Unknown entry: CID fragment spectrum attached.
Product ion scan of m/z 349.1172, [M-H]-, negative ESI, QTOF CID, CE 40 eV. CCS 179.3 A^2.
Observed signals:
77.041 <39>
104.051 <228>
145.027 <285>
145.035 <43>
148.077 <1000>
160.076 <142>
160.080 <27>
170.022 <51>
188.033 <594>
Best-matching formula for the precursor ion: C18H16F3N2O2-
Annotated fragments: 188.033 C8H5F3NO-; 170.022 C8H3F3N-; 160.076 C10H10NO-; 148.077 C9H10NO-; 145.027 C7H4F3-; 104.051 C7H6N-
Assign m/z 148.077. C9H10NO-
From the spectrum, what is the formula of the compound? C18H17F3N2O2
What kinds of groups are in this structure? amide, benzene ring, trifluoromethyl
Please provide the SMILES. O=C(CCNC(=O)c1cccc(C(F)(F)F)c1)NCc1ccccc1
Exam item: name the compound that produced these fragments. N-benzyl-3-{[3-(trifluoromethyl)phenyl]formamido}propanamide
